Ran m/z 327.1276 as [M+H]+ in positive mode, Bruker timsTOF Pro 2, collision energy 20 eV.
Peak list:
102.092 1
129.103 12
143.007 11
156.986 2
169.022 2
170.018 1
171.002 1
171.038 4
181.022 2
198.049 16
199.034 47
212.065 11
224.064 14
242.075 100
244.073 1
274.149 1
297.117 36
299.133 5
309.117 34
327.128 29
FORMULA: C16H20ClFN2O2
SMILES: C1CC(NC(C)C(=O)NCC=C)C(c2ccc(Cl)c(F)c2)O1
